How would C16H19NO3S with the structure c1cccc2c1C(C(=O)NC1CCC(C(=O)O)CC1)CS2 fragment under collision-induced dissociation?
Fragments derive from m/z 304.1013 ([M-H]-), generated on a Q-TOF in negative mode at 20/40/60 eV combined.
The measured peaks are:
Peak	Product m/z	rel_int
1	125.0604	7
2	133.0121	8
3	135.0278	63
4	142.0879	43
5	168.0676	9
6	304.1022	100
CCS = 182.8
